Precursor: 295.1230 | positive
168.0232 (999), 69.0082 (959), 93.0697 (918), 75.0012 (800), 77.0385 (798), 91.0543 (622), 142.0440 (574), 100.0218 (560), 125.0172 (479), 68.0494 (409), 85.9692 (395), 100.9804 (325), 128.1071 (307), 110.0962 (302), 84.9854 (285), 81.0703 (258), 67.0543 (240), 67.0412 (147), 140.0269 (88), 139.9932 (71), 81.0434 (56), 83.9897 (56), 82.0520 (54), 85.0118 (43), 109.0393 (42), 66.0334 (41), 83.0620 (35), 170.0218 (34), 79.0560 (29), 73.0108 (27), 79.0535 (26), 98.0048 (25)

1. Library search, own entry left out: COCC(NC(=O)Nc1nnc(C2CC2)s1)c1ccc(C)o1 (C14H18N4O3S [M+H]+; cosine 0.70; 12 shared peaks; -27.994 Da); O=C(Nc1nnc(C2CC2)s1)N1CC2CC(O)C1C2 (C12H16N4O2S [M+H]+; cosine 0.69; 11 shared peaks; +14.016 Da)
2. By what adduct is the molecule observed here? [M+H]+
3. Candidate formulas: C13H18N4O2S (+2.3 ppm), C11H23N2O3PS (-3.3 ppm), C6H18F3N6O2P (-8.1 ppm); 31 CHNOPSFCl formulas within 10 ppm
4. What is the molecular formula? C13H18N4O2S
5. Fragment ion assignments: 168.0232 C6H6N3OS+; 93.0697 C7H9+; 69.0082 C2HN2O+
6. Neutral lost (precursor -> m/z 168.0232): C7H13NO
7. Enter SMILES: O=C(Nc1nnc(C2CC2)s1)NC1CC2CC(O)C1C2
8. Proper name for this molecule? 1-(5-cyclopropyl-1,3,4-thiadiazol-2-yl)-3-[(1RS,2RS&,4SR,6SR&)-6-hydroxybicyclo[2.2.1]heptan-2-yl]urea
9. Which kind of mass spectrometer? Bruker timsTOF Pro 2
10. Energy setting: 60 eV
11. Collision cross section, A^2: 173.2
